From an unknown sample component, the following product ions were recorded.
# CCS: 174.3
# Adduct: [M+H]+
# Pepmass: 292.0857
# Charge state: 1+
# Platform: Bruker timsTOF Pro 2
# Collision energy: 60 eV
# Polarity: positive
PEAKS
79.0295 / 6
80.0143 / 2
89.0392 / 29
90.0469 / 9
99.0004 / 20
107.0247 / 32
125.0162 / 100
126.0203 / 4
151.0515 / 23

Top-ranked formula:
C14H14ClN3O2
Proposed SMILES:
c1(C(=O)NCc2ccc(Cl)cc2)cn2c(n1)COCC2
